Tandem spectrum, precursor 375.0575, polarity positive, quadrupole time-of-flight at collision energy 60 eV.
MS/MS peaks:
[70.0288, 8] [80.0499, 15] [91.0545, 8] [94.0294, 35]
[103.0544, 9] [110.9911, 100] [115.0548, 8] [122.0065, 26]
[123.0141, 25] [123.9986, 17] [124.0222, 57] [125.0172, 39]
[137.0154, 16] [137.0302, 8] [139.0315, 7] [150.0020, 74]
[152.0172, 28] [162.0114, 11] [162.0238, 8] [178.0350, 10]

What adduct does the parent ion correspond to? [M+H]+
Can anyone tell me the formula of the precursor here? C18H16ClN2O3S+
Formula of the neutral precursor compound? C18H15ClN2O3S
Please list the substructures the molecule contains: amide, benzene ring, morpholine, furan, thiazole, aryl chloride
Output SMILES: O=C(c1cnc(-c2ccco2)s1)N1CCOC(c2cccc(Cl)c2)C1
